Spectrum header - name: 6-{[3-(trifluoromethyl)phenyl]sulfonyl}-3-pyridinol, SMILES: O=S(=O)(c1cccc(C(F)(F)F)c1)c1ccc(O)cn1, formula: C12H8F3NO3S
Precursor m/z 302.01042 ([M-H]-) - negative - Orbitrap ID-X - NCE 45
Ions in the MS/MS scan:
strong (>30%): 94.02892 [C5H4NO-] 109.01595
medium (5-30%): 145.02584 [C7H4F3-] 161.02058 192.99213 208.98717 210.05186 218.04044 238.04665
weak (<5%): 198.03407 211.03633 302.00803 [C12H7F3NO3S-]
